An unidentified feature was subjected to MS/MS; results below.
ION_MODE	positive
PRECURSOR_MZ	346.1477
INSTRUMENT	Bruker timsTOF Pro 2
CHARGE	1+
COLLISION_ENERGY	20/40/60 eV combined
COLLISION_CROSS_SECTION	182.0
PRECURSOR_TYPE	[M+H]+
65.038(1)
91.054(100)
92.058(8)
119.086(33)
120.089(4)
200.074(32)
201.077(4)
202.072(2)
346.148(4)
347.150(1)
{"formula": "C19H23NO3S", "groups": "amide, sulfone, benzene ring", "smiles": "c1ccccc1CS(=O)(=O)CCNC(=O)C(CC)c1ccccc1"}
